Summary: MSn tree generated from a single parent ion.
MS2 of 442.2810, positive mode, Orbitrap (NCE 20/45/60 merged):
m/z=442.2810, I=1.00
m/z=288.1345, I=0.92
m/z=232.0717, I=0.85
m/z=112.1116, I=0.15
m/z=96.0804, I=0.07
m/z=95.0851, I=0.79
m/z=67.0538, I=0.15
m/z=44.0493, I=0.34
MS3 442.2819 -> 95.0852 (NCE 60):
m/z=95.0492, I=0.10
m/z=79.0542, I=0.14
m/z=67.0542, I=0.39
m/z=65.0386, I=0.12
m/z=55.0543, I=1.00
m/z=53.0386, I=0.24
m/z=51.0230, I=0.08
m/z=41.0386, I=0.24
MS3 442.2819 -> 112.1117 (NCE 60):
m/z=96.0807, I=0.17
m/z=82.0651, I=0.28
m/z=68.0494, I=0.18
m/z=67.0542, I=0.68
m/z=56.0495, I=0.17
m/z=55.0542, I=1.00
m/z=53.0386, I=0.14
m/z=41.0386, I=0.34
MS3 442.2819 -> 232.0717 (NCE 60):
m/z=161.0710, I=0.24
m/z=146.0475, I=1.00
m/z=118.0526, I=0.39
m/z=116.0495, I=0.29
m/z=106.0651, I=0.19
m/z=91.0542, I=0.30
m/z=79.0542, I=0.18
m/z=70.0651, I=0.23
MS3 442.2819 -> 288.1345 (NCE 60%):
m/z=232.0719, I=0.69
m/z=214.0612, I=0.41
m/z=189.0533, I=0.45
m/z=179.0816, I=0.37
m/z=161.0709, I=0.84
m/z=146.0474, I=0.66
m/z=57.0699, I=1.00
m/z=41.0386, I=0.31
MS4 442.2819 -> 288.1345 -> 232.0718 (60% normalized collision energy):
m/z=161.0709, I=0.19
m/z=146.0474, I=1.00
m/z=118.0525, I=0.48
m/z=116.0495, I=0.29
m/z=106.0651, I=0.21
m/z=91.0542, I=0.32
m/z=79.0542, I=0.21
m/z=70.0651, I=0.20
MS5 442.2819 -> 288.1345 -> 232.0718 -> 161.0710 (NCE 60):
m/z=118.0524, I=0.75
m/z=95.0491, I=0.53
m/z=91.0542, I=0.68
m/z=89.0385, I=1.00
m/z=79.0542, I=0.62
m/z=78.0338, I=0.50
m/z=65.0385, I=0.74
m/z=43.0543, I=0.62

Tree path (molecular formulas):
C24H36N5O3+ -(C17H25N5O3)-> C7H11+
C24H36N5O3+ -(C17H22N4O3)-> C7H14N+
C24H36N5O3+ -(C13H26N2)-> C11H10N3O3+
C24H36N5O3+ -(C9H18N2)-> C15H18N3O3+ -(C4H8)-> C11H10N3O3+
Precursor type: [M+H]+. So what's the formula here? C24H35N5O3. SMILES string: n1c(C(C)C)cc(C(=O)N2CCCC23CCN(C)CC3)c2c(=O)[nH]c(=O)n(CC(C)C)c12.
